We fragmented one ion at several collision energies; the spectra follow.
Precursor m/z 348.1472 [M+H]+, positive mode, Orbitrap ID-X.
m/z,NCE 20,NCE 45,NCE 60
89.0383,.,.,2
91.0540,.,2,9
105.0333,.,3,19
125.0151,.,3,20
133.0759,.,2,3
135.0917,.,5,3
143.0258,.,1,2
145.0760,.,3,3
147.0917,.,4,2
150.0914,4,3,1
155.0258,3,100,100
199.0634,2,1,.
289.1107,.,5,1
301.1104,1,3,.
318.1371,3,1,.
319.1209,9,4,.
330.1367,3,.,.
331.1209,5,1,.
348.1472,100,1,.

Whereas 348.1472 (C18H23ClN3O2+) is the most intense fragment under gentle conditions, 155.0258 (C8H8ClO+) prevails under harsh ones.
Fragments	155.0258 C8H8ClO+; 125.0151 C7H6Cl+; 105.0333 C7H5O+
Formula	C18H22ClN3O2
Smiles	COc1cccc(Cn2cnc3c2CCNC32CCOCC2)c1Cl
